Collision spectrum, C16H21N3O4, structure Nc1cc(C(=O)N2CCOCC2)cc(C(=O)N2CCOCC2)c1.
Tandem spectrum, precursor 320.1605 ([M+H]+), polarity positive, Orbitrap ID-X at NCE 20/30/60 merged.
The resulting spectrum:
small peaks (below 5%): m/z 134.060, 175.087 [C10H11N2O+], 160.076 [C10H10NO+], 70.029 [C3H4NO+], 118.029 [C7H4NO+]
mid-size peaks (5-30%): m/z 148.039 [C8H6NO2+], 161.071 [C9H9N2O+], 177.102 [C10H13N2O+], 205.097 [C11H13N2O2+], 120.044 [C7H6NO+]
big peaks (above 30% of base peak): m/z 233.092 [C12H13N2O3+], 320.160 [C16H22N3O4+]
